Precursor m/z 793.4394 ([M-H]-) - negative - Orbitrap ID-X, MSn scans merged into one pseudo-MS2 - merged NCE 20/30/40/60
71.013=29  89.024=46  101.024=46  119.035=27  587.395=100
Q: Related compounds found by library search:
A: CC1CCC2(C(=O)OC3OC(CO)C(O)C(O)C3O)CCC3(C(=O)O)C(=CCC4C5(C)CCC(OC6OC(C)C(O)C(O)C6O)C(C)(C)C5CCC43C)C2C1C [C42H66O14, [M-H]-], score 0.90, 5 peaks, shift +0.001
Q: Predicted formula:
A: C42H66O14
Q: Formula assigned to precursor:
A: C42H65O14-
Q: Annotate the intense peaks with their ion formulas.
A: 587.395 C35H55O7-; 119.035 C4H7O4-; 101.024 C4H5O3-; 89.024 C3H5O3-; 71.013 C3H3O2-
Q: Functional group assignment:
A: carboxylic acid; ester; alcohol; glycoside
Q: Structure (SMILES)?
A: CC1OC(OC2CCC3(C)C(CCC4(C)C3CC=C3C5CC(C)(C)CCC5(C(=O)OC5OC(CO)C(O)C(O)C5O)CCC34C(=O)O)C2(C)C)C(O)C(O)C1O
Q: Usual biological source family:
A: Rubiaceae
